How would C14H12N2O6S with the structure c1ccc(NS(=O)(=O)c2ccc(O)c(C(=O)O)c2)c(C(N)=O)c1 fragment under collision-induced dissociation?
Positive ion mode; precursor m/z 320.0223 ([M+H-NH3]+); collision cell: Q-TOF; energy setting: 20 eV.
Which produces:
tall (30-100%): 302.0118,320.0228,237.0421,210.0553,238.0489,194.0608
medium (5-30%): 254.0452,182.0601,272.0563,200.9871,212.0699,256.0571
short (0-5%): 120.0446,166.0661,182.9765
